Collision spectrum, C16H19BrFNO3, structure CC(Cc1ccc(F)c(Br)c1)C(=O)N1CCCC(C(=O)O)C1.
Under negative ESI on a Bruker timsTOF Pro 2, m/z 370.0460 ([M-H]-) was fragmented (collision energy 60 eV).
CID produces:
strong (>30%): 78.9180 [Br-]
medium (5-30%): 128.0716 [C6H10NO2-] 178.0667
weak (<5%): 156.0433 176.0529 [C10H7FNO-]
Collision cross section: 192.7
